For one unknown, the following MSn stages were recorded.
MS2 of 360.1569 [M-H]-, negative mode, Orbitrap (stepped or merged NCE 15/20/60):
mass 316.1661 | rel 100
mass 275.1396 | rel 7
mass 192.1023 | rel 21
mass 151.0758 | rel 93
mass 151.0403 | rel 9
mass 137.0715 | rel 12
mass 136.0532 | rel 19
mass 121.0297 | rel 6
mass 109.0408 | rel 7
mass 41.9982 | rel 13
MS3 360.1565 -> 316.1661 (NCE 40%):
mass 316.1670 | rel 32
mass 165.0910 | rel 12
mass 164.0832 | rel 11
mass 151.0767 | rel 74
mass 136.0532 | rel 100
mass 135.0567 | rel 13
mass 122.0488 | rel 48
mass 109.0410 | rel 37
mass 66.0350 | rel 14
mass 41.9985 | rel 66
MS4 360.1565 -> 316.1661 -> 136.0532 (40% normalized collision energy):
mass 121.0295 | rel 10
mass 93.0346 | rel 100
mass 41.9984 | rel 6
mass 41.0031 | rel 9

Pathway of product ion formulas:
C18H22N3O5- -(CO2)-> C17H22N3O3- -(C9H14N3O)-> C8H8O2-
{"formula": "C18H23N3O5", "smiles": "COc1cc(OC)cc(C(C(=O)O)N2CCCC(c3nc(C)no3)C2)c1"}
